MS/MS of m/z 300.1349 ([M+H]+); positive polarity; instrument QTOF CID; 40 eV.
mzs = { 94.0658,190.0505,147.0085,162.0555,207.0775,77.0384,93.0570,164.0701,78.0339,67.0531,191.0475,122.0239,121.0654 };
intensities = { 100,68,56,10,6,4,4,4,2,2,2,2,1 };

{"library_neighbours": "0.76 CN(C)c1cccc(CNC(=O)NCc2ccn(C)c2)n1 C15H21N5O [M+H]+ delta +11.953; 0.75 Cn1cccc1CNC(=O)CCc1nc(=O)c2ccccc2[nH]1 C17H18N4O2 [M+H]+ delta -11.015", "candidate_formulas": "C16H17N3O3 (+2.1 ppm), C14H22NO4P (-3.4 ppm), C10H18N7O2P (+5.6 ppm), C12H23ClFNO4 (-7.8 ppm); 31 CHNOPSFCl formulas within 10 ppm", "formula": "C16H17N3O3", "precursor_ion": "C16H18N3O3+", "diagnostic_ions": "77.0384 = phenyl", "smiles": "O=C(NCCc1ccc[nH]1)c1ccc2c(c1)C(=O)NCCO2"}
